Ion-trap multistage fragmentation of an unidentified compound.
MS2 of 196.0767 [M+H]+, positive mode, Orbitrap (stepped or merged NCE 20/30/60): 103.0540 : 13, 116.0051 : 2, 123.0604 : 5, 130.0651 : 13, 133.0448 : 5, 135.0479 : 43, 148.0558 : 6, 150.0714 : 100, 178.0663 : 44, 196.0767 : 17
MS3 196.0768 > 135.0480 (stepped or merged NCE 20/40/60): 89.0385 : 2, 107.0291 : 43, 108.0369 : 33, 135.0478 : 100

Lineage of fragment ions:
C10H11FNO2+ -(C2H5O2)-> C8H6FN+
Which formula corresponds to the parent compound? C10H10FNO2. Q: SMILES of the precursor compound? O=C(O)C1CNc2ccc(F)cc2C1.
